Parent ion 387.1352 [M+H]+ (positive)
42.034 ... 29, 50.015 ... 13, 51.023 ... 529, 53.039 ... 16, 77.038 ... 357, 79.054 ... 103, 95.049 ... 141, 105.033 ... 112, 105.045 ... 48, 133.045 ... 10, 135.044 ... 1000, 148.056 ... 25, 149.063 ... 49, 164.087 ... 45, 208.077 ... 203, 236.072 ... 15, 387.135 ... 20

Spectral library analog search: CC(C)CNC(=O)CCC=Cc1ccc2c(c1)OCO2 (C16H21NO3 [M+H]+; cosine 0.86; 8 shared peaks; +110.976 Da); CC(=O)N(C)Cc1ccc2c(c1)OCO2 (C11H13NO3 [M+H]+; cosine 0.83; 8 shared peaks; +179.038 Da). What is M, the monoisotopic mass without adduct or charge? 386.1278. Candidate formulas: C20H19FN2O5 (+0.3 ppm), C13H22ClF3N6S (+3.1 ppm), C16H26F3O3PS (-3.4 ppm), C8H22F4N8OS2 (-3.9 ppm), C16H28Cl2O6 (+4.2 ppm); 76 CHNOPSFCl formulas within 5 ppm. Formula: C20H19FN2O5. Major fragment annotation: 208.077 C11H11FNO2+; 135.044 C8H7O2+; 77.038 C6H5+. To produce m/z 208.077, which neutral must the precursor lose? C9H9NO3. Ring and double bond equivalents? 12. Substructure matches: amide, methoxy, carbamate, benzene ring, aryl fluoride. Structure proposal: COC(=O)N1CCc2ccc(F)cc2C1C(=O)NCc1ccc2c(c1)OCO2. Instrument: Orbitrap ID-X, MSn scans merged into one pseudo-MS2. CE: NCE 15/20/40/60 merged.
